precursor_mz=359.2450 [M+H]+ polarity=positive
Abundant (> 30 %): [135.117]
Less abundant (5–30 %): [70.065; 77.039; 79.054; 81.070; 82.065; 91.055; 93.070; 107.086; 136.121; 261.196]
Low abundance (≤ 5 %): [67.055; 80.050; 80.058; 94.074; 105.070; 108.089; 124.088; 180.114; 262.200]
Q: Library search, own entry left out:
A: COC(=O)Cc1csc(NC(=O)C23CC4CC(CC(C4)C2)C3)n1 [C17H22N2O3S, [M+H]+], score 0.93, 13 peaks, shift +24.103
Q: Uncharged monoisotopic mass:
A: 358.2369
Q: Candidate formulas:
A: C15H33F3N4S (-0.2 ppm), C20H30N4O2 (+2.4 ppm), C20H38OS2 (+3.7 ppm); 24 CHNOPSFCl formulas within 10 ppm
Q: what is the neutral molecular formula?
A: C20H30N4O2
Q: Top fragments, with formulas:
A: 261.196 C16H25N2O+; 135.117 C10H15+; 107.086 C8H11+; 93.070 C7H9+; 82.065 C5H8N+; 81.070 C6H9+; 79.054 C6H7+; 70.065 C4H8N+
Q: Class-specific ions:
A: 70.065 = pyrrolinium (proline/pyrrolidine immonium)
Q: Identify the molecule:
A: N-(adamantan-2-yl)-2-[2-(5-ethyl-1,2,4-oxadiazol-3-yl)pyrrolidin-1-yl]acetamide
Q: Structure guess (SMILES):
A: CCc1nc(C2CCCN2CC(=O)NC2C3CC4CC(C3)CC2C4)no1
Q: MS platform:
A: Bruker timsTOF Pro 2
Q: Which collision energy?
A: 60 eV
Q: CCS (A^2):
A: 194.8
